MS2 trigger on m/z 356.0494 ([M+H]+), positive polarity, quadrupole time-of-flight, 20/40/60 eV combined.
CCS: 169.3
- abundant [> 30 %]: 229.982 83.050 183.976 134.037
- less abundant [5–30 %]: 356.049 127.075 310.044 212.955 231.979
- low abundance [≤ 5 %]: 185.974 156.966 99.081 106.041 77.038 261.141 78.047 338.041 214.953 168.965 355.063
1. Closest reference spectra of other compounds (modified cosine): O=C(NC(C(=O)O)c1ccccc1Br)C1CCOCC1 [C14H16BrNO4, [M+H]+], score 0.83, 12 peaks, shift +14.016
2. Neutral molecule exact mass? 355.0419
3. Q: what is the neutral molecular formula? C15H18BrNO4
4. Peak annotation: 229.982 C8H9BrNO2+, 183.976 C7H7BrN+, 134.037 C8H6O2+, 127.075 C7H11O2+, 83.050 C5H7O+
5. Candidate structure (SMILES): CC1CC(C(=O)NC(C(=O)O)c2ccccc2Br)C(C)O1
